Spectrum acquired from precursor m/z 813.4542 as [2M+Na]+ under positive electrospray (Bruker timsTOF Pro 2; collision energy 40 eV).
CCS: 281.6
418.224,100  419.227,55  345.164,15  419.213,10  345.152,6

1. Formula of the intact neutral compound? C22H29N5O2
